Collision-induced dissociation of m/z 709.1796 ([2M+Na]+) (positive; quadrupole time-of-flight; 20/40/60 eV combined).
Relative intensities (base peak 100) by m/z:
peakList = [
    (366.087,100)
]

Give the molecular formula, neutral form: C17H14FN3O4
Annotated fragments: 366.087 C17H14FN3NaO4+
